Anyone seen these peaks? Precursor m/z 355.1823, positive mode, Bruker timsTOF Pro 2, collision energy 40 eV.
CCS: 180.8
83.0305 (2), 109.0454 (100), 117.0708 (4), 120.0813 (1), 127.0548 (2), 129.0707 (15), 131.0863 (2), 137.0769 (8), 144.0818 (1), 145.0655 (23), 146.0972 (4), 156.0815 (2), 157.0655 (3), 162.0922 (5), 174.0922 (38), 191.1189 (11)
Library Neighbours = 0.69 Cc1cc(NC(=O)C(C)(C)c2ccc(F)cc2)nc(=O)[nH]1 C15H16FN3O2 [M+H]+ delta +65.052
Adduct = [M+H]+
Candidate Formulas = C18H24F2N2O3 (-1.3 ppm), C12H25F2N6O2P (+1.6 ppm), C21H23FN2O2 (+1.9 ppm), C19H28FO3P (-2.8 ppm); 52 CHNOPSFCl formulas within 10 ppm
Formula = C21H23FN2O2
Groups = amide; benzene ring; pyrrolidine; aryl fluoride
Smiles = c1cccc(C2CN(C(=O)C(C)Cc3cccc(F)c3)CC2C(N)=O)c1
Name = rac-(3R,4S)-1-[3-(3-fluorophenyl)-2-methylpropanoyl]-4-phenylpyrrolidine-3-carboxamide
